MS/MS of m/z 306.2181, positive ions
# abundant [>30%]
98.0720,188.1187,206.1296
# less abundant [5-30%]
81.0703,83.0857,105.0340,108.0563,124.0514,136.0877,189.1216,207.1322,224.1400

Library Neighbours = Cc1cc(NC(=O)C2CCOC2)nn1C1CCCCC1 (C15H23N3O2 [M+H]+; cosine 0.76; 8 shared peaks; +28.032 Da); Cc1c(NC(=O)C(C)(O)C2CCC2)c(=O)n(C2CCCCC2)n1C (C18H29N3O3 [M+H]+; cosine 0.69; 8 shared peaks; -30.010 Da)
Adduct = [M+H]+
Formula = C17H27N3O2
Smiles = C(=O)(Nc1cc(C)n(C2CCCCC2)n1)C1CCC(O)CC1
Instrument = Bruker timsTOF Pro 2
Collision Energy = 40 eV
Ccs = 183.0
